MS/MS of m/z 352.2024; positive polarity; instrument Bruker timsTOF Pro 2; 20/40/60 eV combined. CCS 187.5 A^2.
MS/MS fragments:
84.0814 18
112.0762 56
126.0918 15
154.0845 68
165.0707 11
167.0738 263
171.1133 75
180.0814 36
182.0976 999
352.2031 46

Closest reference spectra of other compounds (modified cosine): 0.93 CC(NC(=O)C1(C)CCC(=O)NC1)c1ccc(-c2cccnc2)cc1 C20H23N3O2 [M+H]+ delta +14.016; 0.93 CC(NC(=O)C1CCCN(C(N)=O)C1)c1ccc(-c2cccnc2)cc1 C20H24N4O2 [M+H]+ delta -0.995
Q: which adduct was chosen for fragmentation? [M+H]+
Candidate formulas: C21H25N3O2 (+1.3 ppm), C16H25F4N3O (+5.0 ppm), C14H22FN9O (+5.7 ppm), C14H30FN5S2 (+7.0 ppm); 32 CHNOPSFCl formulas within 10 ppm
Empirical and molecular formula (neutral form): C21H25N3O2
Give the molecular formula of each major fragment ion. 182.0976 C13H12N+; 180.0814 C13H10N+; 171.1133 C8H15N2O2+; 167.0738 C12H9N+; 112.0762 C6H10NO+
Seeing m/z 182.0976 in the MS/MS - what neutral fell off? C8H14N2O2
Does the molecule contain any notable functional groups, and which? amide, benzene ring, pyridine, piperidine
Annotation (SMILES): CC(=O)N1CCCC(C(=O)NC(C)c2ccc(-c3cccnc3)cc2)C1
